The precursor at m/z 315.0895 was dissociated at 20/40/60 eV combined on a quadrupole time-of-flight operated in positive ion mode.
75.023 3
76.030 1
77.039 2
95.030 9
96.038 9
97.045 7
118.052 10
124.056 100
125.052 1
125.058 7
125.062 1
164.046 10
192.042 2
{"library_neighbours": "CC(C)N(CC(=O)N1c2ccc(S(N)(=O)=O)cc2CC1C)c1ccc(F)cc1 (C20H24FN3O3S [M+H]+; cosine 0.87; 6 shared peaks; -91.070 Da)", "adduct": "[M+H]+", "formula": "C15H11FN4O3", "rdbe": "12", "smiles": "O=[N+]([O-])c1cccc(-c2noc(CNc3cccc(F)c3)n2)c1"}
